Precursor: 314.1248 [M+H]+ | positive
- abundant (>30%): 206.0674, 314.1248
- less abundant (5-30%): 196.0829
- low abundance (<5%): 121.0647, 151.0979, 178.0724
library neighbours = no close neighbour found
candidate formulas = C15H15N5O3 (+0.1 ppm), C8H21ClN7O2P (-2.4 ppm), C12H16FN5O4 (-3.5 ppm); 18 CHNOPSFCl formulas within 5 ppm
formula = C15H15N5O3
precursor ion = C15H16N5O3+
smiles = CCn1nnc2c(=O)n(CC(=O)c3ccc(OC)cc3)cnc21
instrument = Orbitrap ID-X
collision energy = 20% (normalized)
